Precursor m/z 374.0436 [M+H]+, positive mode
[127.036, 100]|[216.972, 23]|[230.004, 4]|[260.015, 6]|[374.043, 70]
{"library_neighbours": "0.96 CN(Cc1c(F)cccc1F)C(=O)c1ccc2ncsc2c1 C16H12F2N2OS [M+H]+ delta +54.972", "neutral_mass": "373.0351", "formula": "C16H14ClF2NO3S", "smiles": "CN(Cc1ccc(F)cc1F)C(=O)c1cc(S(C)(=O)=O)ccc1Cl", "instrument": "Bruker timsTOF Pro 2", "collision_energy": "20 eV", "ccs": "182.7"}
